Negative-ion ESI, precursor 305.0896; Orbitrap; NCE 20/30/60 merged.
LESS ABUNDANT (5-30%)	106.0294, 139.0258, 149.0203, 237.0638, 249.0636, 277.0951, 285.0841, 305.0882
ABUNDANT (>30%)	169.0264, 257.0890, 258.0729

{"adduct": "[M-H]-", "candidate_formulas": "C14H18N4S2 (-1.3 ppm), C11H22ClF2O3P (+1.8 ppm), C16H13F3N2O (-3.7 ppm); 28 CHNOPSFCl formulas within 5 ppm", "formula": "C16H13F3N2O", "fragments": "277.0951 C15H12F3N2-, 258.0729 C15H10F2NO-, 257.0890 C15H11F2N2-, 169.0264 C9H4F3-, 106.0294 C6H4NO-", "groups": "amide, nitrile, benzene ring, trifluoromethyl, alkyne", "smiles": "C(=O)(CC1(C#N)CC1)NCC#Cc1ccc(C(F)(F)F)cc1"}
